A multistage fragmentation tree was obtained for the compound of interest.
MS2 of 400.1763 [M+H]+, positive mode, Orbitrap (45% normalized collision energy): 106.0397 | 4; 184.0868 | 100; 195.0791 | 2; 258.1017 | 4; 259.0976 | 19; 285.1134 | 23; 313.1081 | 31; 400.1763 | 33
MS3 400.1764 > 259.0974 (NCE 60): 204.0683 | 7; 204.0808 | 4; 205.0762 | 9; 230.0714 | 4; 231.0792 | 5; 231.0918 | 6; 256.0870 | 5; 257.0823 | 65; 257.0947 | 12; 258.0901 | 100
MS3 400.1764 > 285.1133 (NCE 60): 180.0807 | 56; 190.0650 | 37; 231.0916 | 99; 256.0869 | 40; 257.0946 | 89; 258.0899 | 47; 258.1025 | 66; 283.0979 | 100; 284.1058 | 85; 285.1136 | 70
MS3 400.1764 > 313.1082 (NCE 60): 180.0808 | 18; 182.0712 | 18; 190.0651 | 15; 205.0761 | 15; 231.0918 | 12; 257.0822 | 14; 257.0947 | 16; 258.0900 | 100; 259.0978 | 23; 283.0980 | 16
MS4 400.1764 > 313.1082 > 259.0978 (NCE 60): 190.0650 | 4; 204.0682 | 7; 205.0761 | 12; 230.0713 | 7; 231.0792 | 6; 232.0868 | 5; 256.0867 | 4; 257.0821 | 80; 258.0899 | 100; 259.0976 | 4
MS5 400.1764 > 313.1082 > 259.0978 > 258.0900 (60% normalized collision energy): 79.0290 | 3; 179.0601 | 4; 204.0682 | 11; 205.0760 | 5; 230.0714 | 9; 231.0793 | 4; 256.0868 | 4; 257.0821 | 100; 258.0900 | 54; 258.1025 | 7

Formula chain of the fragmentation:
C23H22N5O2+ -(C5H9NO2)-> C18H13N4+
C23H22N5O2+ -(C4H9NO)-> C19H13N4O+
Elemental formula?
C23H21N5O2
Write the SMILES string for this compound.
O=C(c1cccc(Nc2c(-c3ccccc3)nc3cnccn23)c1)N1CCOCC1
Can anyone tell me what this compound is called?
N-[3-(MORPHOLINE-4-CARBONYL)PHENYL]-2-PHENYLIMIDAZO[1,2-A]PYRAZIN-3-AMINE
